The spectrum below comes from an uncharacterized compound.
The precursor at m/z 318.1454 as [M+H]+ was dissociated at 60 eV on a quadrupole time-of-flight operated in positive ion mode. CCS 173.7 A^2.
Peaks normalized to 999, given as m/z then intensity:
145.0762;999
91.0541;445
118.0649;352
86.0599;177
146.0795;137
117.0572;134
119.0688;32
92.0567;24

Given [M+H]+, one obtains M = 318.1454 - 1.0073 = 317.1381 Da.
10 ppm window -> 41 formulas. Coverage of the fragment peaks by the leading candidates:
C9H19N9O2S -0.4 ppm, 100%
C16H19N3O4 +1.8 ppm, 100%
C10H20N7O3P +5.0 ppm, 100%
Equal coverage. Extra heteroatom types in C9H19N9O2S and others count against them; C16H19N3O4 stands (+1.8 ppm, RDBE 9).
Fragment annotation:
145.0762 C9H9N2+, loss of C7H11NO4
86.0599 C4H8NO+, loss of C12H12N2O3
Give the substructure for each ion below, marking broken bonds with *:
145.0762 *Cc1nn(C)c2ccccc12
86.0599 *C1COCCN1*
These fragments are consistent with 2-{4-[2-(1-methyl-1H-indazol-3-yl)acetyl]morpholin-3-yl}acetic acid, C16H19N3O4 (Cn1nc(CC(=O)N2CCOCC2CC(=O)O)c2ccccc21).
